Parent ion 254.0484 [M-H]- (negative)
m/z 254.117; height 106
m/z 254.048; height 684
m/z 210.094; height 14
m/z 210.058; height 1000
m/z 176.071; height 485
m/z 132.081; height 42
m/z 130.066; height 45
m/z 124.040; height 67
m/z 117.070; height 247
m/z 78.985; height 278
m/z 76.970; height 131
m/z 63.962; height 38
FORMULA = C11H13NO4S
FRAGMENTS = 210.058 C10H12NO2S-, 176.071 C10H10NO2-, 132.081 C9H10N-, 130.066 C9H8N-, 117.070 C9H9-, 78.985 CH3O2S-, 76.970 CHO2S-, 63.962 O2S-
NEUTRAL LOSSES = CO2 (carbon dioxide) to 210.058
RDBE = 6
SMILES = CS(=O)(=O)N1CC(CC(=O)O)c2ccccc21
INSTRUMENT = Orbitrap ID-X
COLLISION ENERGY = NCE 20
